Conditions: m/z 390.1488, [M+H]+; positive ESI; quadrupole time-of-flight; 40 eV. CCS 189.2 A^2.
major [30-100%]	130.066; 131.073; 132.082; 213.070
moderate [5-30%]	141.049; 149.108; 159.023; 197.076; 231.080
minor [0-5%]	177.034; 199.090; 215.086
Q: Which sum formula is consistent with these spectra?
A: C19H23N3O4S
Q: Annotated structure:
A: CCc1nc(S(=O)(=O)N2Cc3ccccc3CC2C(=O)O)cn1CC1CC1
